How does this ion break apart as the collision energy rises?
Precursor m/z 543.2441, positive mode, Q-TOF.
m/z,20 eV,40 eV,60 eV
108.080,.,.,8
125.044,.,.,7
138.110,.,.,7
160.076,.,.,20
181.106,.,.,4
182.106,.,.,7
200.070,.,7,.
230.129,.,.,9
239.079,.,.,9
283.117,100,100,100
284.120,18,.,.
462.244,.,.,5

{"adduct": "[2M+Na]+", "fragments": "283.117 C13H16N4NaO2+", "formula": "C13H16N4O2", "smiles": "COc1ccc(-n2cc(CN(C)C(C)=O)nn2)cc1"}
